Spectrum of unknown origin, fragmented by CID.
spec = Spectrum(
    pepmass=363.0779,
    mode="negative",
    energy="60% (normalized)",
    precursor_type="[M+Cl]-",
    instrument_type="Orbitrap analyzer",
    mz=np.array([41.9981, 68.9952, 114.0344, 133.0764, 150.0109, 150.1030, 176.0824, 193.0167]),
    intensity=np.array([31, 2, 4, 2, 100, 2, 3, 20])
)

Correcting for [M+Cl]-, the parent compound comes out at 363.0779 - 34.9694 = 328.1085 Da.
Mass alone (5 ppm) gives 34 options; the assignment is C17H17ClN4O, error -1.8 ppm, RDBE 11.
Subformula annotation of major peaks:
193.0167 C9H6ClN2O-, loss of C8H11ClN2
176.0824 C9H10N3O-, loss of C8H7Cl2N
150.0109 C8H5ClN-, loss of C9H12ClN3O
114.0344 C8H4N-, loss of C9H13Cl2N3O
41.9981 CNO-, loss of C16H17Cl2N3; cyanate
These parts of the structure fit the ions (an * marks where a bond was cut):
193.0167 *N(*)C(=O)c1cc2cc(Cl)ccc2[nH]1
176.0824 *C(=O)N1CCCCC1c1ncc[nH]1
150.0109 *c1cc2cc(Cl)ccc2[nH]1
114.0344 *c1ccc2[nH]c(*)cc2c1
What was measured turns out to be O=C(c1cc2cc(Cl)ccc2[nH]1)N1CCCCC1c1ncc[nH]1, i.e. C17H17ClN4O.
